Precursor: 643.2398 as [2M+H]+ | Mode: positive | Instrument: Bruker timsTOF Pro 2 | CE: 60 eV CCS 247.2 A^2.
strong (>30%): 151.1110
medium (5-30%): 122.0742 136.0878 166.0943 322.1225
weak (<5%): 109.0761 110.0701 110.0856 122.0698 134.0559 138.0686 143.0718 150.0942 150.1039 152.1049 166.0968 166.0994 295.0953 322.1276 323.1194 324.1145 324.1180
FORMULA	C15H19N3O3S
PRECURSOR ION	C30H39N6O6S2+
SMILES	c1ccc(S(=O)(=O)Cc2nnc(C3CCC3)n2C)cc1OC
